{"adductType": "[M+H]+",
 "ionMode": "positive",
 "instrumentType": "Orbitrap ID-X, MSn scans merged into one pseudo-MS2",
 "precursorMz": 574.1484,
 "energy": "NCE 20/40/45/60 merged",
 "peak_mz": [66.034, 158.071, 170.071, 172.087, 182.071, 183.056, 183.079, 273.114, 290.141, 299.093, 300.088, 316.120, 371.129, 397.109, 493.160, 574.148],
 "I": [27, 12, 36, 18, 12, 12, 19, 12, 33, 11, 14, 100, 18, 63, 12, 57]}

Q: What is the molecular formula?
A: C25H22F3N7O4S
Q: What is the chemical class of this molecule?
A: Organonitrogen compounds / Amines
Q: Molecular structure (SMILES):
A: CN(c1ccc(NC(=O)Nc2ccc(OC(F)(F)F)cc2)cc1)c1ccnc(Nc2cccc(S(N)(=O)=O)c2)n1
